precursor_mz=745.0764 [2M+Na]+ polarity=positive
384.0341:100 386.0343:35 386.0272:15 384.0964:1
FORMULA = C14H11ClF3N3O3
INSTRUMENT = Bruker timsTOF Pro 2
COLLISION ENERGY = stepped 20/40/60 eV
